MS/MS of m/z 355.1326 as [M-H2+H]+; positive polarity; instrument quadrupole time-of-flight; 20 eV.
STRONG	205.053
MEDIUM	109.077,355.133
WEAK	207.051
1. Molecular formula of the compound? C19H21ClN4O
2. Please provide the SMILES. C1CN(C(=O)CCc2c(C)n[nH]c2C)Cc2cc3cc(Cl)ccc3n21
